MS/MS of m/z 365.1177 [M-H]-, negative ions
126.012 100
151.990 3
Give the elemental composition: C20H19ClN4O
SMILES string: O=C(Cc1ccc(Cl)cn1)Nc1ccnn1C1CCCc2ccccc21
Instrument: Bruker timsTOF Pro 2
Collision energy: 40 eV
CCS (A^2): 188.9
